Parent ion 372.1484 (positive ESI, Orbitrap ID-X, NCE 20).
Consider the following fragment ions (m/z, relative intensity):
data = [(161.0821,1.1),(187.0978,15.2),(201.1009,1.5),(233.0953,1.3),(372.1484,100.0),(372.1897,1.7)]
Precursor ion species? [M+H]+
Monoisotopic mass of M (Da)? 371.1416
Candidate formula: C18H21N5O2S
Fragmentation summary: 187.0978 C10H11N4+
What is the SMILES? Cc1ccc(C)c(S(=O)(=O)NCCNc2ccc(-n3cccc3)nn2)c1
